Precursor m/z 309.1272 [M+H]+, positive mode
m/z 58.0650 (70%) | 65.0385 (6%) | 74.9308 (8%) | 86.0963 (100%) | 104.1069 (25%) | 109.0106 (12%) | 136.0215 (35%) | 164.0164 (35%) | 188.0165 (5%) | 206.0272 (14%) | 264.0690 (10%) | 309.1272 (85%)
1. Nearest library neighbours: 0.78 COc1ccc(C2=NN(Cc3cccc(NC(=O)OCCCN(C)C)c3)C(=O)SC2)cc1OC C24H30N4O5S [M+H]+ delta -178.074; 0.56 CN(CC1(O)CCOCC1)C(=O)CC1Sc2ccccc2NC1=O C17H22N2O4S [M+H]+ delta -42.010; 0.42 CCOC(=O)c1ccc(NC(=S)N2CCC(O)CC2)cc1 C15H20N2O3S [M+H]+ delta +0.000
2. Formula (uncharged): C15H20N2O3S
3. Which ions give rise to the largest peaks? 164.0164 C8H6NOS+; 136.0215 C7H6NS+; 104.1069 C5H14NO+; 86.0963 C5H12N+; 58.0650 C3H8N+
4. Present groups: ester; lactam; tertiary amine; thioether; benzene ring
5. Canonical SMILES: CN(C)CCCOC(=O)CC1Sc2ccccc2NC1=O
6. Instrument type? Orbitrap ID-X, MSn scans merged into one pseudo-MS2
7. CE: stepped or merged NCE 20/30/40/60
